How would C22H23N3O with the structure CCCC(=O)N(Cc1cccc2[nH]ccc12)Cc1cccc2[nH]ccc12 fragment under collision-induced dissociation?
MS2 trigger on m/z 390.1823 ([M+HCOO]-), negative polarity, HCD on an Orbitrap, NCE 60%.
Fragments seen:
(215.1182 602); (143.0605 27); (116.0498 77); (86.0604 688); (44.9976 1000); (41.9980 75).
